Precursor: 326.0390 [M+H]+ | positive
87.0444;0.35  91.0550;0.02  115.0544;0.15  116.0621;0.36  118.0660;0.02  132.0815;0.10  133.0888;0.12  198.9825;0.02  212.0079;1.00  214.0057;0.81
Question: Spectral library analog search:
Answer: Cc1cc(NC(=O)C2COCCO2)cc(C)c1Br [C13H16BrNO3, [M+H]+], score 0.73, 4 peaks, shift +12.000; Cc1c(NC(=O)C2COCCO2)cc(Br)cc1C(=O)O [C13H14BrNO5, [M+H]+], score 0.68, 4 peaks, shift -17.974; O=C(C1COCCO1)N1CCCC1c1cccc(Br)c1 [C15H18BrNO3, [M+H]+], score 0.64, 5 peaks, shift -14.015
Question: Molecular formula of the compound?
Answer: C14H16BrNO3
Question: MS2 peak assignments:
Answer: 212.0079 C9H11BrN+; 116.0621 C9H8+; 87.0444 C4H7O2+
Question: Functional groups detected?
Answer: amide; benzene ring; aryl bromide
Question: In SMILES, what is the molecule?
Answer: O=C(NC1(c2cccc(Br)c2)CC1)C1COCCO1
Question: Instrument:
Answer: Bruker timsTOF Pro 2
Question: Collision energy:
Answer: 20/40/60 eV combined
Question: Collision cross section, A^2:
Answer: 166.2
